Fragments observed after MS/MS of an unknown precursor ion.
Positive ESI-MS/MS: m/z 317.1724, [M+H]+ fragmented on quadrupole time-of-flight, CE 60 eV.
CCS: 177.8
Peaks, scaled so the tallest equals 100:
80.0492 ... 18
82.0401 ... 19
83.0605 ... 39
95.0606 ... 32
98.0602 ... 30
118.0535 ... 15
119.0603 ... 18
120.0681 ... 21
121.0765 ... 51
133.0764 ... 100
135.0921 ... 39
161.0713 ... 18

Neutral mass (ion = [M+H]+): 317.1724 - 1.0073 = 316.1651 Da.
Mass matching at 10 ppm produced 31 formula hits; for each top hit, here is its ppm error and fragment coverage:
C15H20N6O2 +1.1 ppm, 100%
C12H21FN6O3 -2.5 ppm, 95%
C10H21ClN10 +3.8 ppm, 100%
C13H19F3N6 +8.8 ppm, 100%
Fragment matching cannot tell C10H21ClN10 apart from C15H20N6O2; the correct formula is C15H20N6O2 (+1.1 ppm, RDBE 9).
Annotated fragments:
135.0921 C8H11N2+, loss of C7H10N4O2
133.0764 C8H9N2+, loss of C7H12N4O2
121.0765 C7H9N2+, loss of C8H12N4O2
120.0681 C7H8N2+, loss of C8H13N4O2
98.0602 C5H8NO+, loss of C10H13N5O
95.0606 C5H7N2+, loss of C10H14N4O2
83.0605 C4H7N2+, loss of C11H14N4O2
Fragments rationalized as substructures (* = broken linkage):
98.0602 *CCC(=O)N(*)CC
95.0606 *C(*)c1nccn1C
83.0605 *c1nccn1C
The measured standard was (2S,3S)-1-ethyl-2-(1-methyl-1H-imidazol-2-yl)-6-oxo-N-(1H-pyrazol-4-yl)piperidine-3-carboxamide (C15H20N6O2), SMILES c1cnc(C2C(C(=O)Nc3cn[nH]c3)CCC(=O)N2CC)n1C.
